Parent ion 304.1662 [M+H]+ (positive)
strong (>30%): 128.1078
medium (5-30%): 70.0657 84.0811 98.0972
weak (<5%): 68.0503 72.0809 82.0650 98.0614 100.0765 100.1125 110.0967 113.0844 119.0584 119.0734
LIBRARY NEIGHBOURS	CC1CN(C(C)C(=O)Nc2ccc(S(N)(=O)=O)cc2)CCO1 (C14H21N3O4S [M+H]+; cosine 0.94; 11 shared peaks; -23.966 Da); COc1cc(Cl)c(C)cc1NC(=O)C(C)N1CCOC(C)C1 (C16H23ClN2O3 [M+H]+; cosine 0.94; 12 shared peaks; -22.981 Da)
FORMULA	C16H21N3O3
DIAGNOSTIC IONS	100.0765 = methylene-morpholinium
RDBE	8
SMILES	CC1CN(C(C)C(=O)N2CC(=O)Nc3ccccc32)CCO1
INSTRUMENT	Bruker timsTOF Pro 2
COLLISION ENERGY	60 eV
CCS	171.3
